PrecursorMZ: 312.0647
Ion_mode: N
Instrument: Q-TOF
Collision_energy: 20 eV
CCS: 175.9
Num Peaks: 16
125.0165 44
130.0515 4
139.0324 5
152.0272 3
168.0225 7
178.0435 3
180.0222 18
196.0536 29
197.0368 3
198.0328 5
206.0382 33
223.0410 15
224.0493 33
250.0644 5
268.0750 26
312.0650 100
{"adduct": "[M-H]-", "formula": "C14H16ClNO5", "groups": "carboxylic acid; amide; benzene ring; aryl chloride", "smiles": "O=C(O)CN(Cc1ccc(Cl)cc1)C(=O)C1COCCO1"}
